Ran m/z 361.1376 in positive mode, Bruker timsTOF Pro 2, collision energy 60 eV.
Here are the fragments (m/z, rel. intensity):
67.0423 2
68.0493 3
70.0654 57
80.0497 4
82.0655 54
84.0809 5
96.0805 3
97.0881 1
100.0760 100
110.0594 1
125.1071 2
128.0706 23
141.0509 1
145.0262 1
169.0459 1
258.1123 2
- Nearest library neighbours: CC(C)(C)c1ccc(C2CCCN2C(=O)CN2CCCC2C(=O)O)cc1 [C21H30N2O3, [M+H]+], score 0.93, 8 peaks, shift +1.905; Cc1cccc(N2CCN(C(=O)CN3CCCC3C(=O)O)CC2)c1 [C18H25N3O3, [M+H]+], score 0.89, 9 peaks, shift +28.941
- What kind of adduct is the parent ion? [M+H]+
- Determine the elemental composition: C16H19F3N2O4
- Write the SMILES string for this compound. O=C(CN1CCCC1C(=O)O)NCCOc1ccc(C(F)(F)F)cc1
- Can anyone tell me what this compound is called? 1-[({2-[4-(trifluoromethyl)phenoxy]ethyl}carbamoyl)methyl]pyrrolidine-2-carboxylic acid
